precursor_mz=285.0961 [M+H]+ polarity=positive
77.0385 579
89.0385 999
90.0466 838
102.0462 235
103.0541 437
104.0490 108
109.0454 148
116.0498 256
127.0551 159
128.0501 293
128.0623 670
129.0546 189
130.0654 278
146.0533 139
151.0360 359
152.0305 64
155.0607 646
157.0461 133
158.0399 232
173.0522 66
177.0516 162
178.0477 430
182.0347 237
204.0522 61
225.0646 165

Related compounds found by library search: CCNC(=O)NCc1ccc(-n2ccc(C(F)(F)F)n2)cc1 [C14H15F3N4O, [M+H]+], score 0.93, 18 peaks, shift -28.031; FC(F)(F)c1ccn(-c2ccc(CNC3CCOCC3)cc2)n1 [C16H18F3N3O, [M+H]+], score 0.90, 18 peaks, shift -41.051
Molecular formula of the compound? C12H11F3N4O
Best-matching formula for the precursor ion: C12H12F3N4O+
Annotate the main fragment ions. 225.0646 C11H8F3N2+; 155.0607 C10H7N2+; 116.0498 C8H6N+; 89.0385 C7H5+; 77.0385 C6H5+
Degrees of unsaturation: 8
Report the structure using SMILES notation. FC(F)(F)c1ccn(-c2ccc(CNC(N)=O)cc2)n1
Instrument: Bruker timsTOF Pro 2
Energy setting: 60 eV
Collision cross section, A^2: 169.6
